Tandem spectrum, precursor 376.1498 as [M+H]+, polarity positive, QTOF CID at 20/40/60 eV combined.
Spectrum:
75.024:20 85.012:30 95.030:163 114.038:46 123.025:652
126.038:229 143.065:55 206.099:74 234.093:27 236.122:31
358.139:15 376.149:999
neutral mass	375.1417
candidate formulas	C12H22N7O5P (+1.4 ppm), C19H22FN3O2S (+2.3 ppm), C14H20F3N7S (-7.4 ppm); 98 CHNOPSFCl formulas within 10 ppm
formula	C19H22FN3O2S
fragments	95.030 C6H4F+
smiles	c1(C(=O)N2CCC(C(=O)NCCc3csc(C)n3)CC2)ccc(F)cc1
